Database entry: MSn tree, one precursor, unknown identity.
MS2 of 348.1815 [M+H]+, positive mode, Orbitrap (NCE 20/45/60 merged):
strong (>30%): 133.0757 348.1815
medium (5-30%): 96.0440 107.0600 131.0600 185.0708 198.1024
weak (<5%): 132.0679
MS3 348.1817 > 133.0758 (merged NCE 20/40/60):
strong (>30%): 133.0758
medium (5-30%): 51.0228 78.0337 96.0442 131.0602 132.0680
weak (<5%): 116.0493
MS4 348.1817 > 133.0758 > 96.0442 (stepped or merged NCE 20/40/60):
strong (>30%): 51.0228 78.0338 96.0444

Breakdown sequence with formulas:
C20H22N5O+ -(C12H13N3O)-> C8H9N2+
Empirical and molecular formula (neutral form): C20H21N5O
Molecular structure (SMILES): CN(C(=O)c1ccc(Cn2ccnc2)cc1)C1CN(c2ccccn2)C1
